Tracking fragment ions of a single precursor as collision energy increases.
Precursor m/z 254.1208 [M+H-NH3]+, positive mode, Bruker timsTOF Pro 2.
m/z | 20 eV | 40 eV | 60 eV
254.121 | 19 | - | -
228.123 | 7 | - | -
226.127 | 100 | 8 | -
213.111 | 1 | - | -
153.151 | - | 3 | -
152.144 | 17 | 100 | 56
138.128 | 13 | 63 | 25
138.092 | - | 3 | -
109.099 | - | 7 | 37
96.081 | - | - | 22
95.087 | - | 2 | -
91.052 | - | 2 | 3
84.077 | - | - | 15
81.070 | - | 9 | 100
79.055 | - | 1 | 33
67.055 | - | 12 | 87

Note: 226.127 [C12H20NOS+] is the top peak at low CE, replaced by 81.070 [C6H9+] once the energy is high.
Question: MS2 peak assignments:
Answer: 226.127 C12H20NOS+, 152.144 C10H18N+, 138.128 C9H16N+, 109.099 C8H13+, 96.081 C6H10N+, 81.070 C6H9+, 79.055 C6H7+, 67.055 C5H7+
Question: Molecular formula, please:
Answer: C13H22N2O2S
Question: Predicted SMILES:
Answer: C1C2CCCCC2CCN1C(=O)CSCC(N)=O
